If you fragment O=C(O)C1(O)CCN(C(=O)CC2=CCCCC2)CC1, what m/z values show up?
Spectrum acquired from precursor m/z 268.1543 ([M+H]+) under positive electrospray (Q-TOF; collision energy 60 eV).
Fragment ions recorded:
[67.043, 11] <C4H5N+>, [67.054, 14] <C5H7+>, [70.028, 22] <C3H4NO+>, [77.039, 33] <C6H5+>, [79.054, 58] <C6H7+>, [80.049, 27] <C5H6N+>,
[81.070, 70] <C6H9+>, [82.066, 58] <C5H8N+>, [83.049, 22] <C5H7O+>, [93.071, 21] <C7H9+>, [95.086, 55] <C7H11+>, [96.045, 12] <C5H6NO+>,
[98.024, 49] <C4H4NO2+>, [99.044, 42] <C5H7O2+>, [101.023, 19] <C4H5O3+>, [110.060, 100] <C6H8NO+>
